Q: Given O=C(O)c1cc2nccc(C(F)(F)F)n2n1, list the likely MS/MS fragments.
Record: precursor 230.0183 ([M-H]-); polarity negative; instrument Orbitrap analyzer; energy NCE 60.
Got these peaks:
 mass/charge    INTENSITY   Annotation
--------------------------------------
     50.0031         0.04
     64.0063         0.03
     64.0188         0.04
     65.0140         1.00
     68.9952         0.59         CF3-
     89.0140         0.11
    116.0249         0.21      C6H2N3-
    186.0276         0.25    C7H3F3N3-
